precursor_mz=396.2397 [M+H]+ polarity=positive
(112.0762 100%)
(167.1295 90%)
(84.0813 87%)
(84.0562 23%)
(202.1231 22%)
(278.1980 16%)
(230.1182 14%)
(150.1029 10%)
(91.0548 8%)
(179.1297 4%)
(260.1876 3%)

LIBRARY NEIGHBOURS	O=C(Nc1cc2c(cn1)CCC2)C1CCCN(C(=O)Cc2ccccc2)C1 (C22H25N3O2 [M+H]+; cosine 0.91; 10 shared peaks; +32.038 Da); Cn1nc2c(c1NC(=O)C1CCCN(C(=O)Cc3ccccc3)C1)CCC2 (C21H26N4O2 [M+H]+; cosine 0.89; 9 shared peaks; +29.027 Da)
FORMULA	C22H29N5O2
DIAGNOSTIC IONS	91.0548 = benzyl/tropylium, 84.0813 = tetrahydropyridinium (piperidine type)
GROUPS	amide, benzene ring, piperidine
SMILES	Cc1nc(C2CCCCN2C(=O)C2CCCN(C(=O)Cc3ccccc3)C2)n[nH]1
NAME	1-{3-[2-(5-methyl-1H-1,2,4-triazol-3-yl)piperidine-1-carbonyl]piperidin-1-yl}-2-phenylethan-1-one
INSTRUMENT	Bruker timsTOF Pro 2
COLLISION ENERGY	40 eV
CCS	189.4
